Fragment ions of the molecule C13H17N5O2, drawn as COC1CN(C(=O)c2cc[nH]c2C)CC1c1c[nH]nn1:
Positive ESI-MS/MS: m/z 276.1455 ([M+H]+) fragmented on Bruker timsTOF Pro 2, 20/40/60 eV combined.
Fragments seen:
108.045/100
169.109/33
80.049/11
137.083/3
92.050/2
CCS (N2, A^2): 161.8
